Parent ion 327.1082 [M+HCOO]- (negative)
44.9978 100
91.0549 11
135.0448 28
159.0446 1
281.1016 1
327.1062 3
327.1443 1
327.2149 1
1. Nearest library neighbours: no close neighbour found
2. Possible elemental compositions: C8H11FN10O (-0.5 ppm), C14H18O6 (-1.2 ppm), C11H10N10 (+3.6 ppm), C15H22OS2 (-4.3 ppm); 13 CHNOPSFCl formulas within 5 ppm
3. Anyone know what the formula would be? C14H18O6
4. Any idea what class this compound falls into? Carbohydrates and carbohydrate conjugates
5. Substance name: Phenylacetyl 6-deoxy-alpha-L-talopyranoside
6. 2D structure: CC1OC(OC(=O)Cc2ccccc2)C(O)C(O)C1O
7. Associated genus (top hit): Streptomyces
8. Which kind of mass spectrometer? Orbitrap ID-X
9. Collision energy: NCE 15%
